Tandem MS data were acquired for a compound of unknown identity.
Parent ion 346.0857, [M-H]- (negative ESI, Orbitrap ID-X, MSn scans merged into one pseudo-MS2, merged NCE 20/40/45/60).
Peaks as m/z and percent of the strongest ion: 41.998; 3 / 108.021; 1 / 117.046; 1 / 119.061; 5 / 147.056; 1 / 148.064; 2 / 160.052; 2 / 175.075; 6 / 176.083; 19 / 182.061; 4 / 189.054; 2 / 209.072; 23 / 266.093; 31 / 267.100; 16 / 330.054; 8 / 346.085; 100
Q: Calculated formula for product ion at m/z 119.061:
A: C7H7N2-
Q: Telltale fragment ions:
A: 41.998 = cyanate
Q: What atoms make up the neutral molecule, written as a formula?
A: C16H17N3O4S
Q: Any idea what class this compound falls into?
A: Benzodiazines
Q: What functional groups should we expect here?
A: methoxy, aniline nitrogen, sulfonamide, urea, benzene ring
Q: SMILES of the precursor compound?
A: COc1ccccc1S(=O)(=O)Nc1ccc2c(c1)CN(C)C(=O)N2
Q: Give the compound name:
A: PFI-1
